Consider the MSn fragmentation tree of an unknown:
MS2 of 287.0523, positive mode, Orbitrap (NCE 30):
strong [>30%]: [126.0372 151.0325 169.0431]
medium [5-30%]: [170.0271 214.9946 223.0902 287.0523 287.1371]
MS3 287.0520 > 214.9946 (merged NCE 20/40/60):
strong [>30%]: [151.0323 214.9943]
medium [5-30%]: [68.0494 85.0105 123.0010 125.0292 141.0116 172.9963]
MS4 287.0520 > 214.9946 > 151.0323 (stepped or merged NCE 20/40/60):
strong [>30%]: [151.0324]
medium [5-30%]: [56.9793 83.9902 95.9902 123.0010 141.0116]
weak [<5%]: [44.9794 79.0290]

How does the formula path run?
C11H15N2O3S2+ -(C4H8O)-> C7H7N2O2S2+ -(O2S)-> C7H7N2S+
{"adduct": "[M+H]+", "formula": "C11H14N2O3S2", "smiles": "O=C(NS(=O)(=O)C1CCC1)c1cnc(C2CC2)s1"}
